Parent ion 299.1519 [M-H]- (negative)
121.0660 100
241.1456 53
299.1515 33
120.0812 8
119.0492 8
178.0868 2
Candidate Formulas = C8H22ClFN8O (+0.9 ppm), C16H20N4O2 (+1.8 ppm), C8H25ClN8S (-6.5 ppm), C11H26FN2O4P (-7.5 ppm), C9H25FN6S2 (+8.5 ppm); 26 CHNOPSFCl formulas within 10 ppm
Formula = C16H20N4O2
Smiles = Cc1ccc(OCC(=O)NC2CCc3ncnn3C2)cc1C
Name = 2-(3,4-dimethylphenoxy)-N-{5H,6H,7H,8H-[1,2,4]triazolo[1,5-a]pyridin-6-yl}acetamide
Instrument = Bruker timsTOF Pro 2
Collision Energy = stepped 20/40/60 eV
Ccs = 175.6
